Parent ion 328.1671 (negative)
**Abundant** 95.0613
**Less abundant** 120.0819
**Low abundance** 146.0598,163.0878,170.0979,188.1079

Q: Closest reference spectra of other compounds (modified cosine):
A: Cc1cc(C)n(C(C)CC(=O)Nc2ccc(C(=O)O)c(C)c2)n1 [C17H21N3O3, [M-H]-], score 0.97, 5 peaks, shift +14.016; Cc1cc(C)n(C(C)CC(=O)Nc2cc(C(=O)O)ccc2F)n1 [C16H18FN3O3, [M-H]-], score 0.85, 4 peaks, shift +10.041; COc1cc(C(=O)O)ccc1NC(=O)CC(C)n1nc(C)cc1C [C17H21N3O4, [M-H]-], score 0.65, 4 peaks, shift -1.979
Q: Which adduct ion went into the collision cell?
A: [M-H]-
Q: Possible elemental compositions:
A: C18H23N3O3 (+1.3 ppm), C10H27N5O5S (+3.3 ppm), C15H30ClF2NS (-3.6 ppm); 35 CHNOPSFCl formulas within 10 ppm
Q: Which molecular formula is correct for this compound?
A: C18H23N3O3
Q: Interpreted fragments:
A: 188.1079 C12H14NO-; 120.0819 C8H10N-; 95.0613 C5H7N2-
Q: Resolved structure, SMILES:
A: Cc1cc(C)n(C(C)CC(=O)Nc2cc(C(=O)O)c(C)cc2C)n1
Q: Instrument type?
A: Bruker timsTOF Pro 2
Q: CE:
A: 40 eV
Q: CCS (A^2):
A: 183.4
